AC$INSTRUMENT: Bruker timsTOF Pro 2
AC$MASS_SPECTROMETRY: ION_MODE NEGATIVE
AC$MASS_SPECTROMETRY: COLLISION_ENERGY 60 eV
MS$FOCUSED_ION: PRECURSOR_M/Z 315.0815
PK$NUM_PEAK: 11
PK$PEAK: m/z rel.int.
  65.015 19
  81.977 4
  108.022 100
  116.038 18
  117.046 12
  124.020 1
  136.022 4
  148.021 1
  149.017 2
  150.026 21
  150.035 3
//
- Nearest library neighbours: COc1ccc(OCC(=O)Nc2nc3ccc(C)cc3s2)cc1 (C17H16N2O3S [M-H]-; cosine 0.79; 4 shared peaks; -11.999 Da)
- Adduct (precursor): [M-H]-
- What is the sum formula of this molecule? C16H16N2O3S
- Which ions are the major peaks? 150.026 C7H6N2S-; 136.022 C7H6NS-; 108.022 C6H4O2-
- If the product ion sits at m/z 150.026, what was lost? C9H9O3
- What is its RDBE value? 10
- What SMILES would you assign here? COc1ccc(OCC(=O)Nc2sc(C)c(C)c2C#N)cc1
